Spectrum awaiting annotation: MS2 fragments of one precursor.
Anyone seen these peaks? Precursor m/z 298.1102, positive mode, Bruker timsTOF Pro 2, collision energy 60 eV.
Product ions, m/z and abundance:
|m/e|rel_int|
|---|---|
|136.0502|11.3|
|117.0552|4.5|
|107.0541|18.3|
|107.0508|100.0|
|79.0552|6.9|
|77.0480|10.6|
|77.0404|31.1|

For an [M+H]+ ion, the uncharged species has mass 298.1102 - 1.0073 = 297.1029 Da.
Only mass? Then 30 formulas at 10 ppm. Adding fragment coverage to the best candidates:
C7H14ClF2N9 +0.2 ppm, 94%
C14H19NO4S -1.9 ppm, 100%
C12H13F2N5O2 -2.7 ppm, 100%
C12H18F3NO2S +6.4 ppm, 98%
C10H15N7O2S +7.2 ppm, 100%
Both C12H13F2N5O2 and C14H19NO4S rationalize the MS/MS pattern to the same extent, and the correct formula is C14H19NO4S (-1.9 ppm, RDBE 6).
Annotated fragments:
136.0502 C8H8O2+, loss of C6H12NO2S
107.0541 C4H11OS+, loss of C10H9NO3
107.0508 C7H7O+, loss of C7H13NO3S
79.0552 C6H7+, loss of C8H13NO4S
77.0404 C3H9S+, loss of C11H11NO4
Fragment-to-structure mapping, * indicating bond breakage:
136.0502 *Cc1ccc(C(=O)O)cc1
107.0508 *C(=O)c1ccc(*)cc1
79.0552 *c1ccc(*)cc1
It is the C14H19NO4S compound drawn as CC(C)C1(S(=O)(=O)NCc2ccc(C(=O)O)cc2)CC1.
